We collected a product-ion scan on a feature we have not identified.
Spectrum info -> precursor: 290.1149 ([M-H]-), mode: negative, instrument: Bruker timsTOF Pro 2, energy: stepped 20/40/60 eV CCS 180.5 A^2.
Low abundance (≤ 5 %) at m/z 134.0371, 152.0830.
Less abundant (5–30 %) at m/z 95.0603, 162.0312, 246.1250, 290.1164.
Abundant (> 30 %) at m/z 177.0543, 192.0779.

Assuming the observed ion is [M-H]-, M is 290.1149 + 1.0073 = 291.1222 Da.
My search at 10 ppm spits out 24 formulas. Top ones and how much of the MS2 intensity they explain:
C14H17N3O4 +0.9 ppm, 100%
C12H19F2N3OS +1.7 ppm, 93%
C8H18N7O3P +4.5 ppm, 91%
C12H14FN7O -7.6 ppm, 93%
C12H16F3N3O2 +9.3 ppm, 91%
C14H17N3O4 accounts for m/z 246.1250 as C13H16N3O2-, something the runner-up C12H14FN7O cannot do.
Fragment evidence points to C14H17N3O4; deviation +0.9 ppm, 8 rings plus double bonds.
With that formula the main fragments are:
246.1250 C13H16N3O2-, loss of carbon dioxide (CO2)
152.0830 C7H10N3O-, loss of C7H6O3
134.0371 C6H4N3O-, loss of C8H12O3
95.0603 C5H7N2-, loss of C9H9NO4
Fragmentation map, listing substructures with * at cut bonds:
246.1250 *c1cc(CN(C)C(=O)c2cn(C)nc2C)oc1C
152.0830 *N(C)C(=O)c1cn(C)nc1C
95.0603 *c1cn(C)nc1C
Structure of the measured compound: 5-{[1-(1,3-dimethyl-1H-pyrazol-4-yl)-N-methylformamido]methyl}-2-methylfuran-3-carboxylic acid, C14H17N3O4, Cc1nn(C)cc1C(=O)N(C)Cc1cc(C(=O)O)c(C)o1.
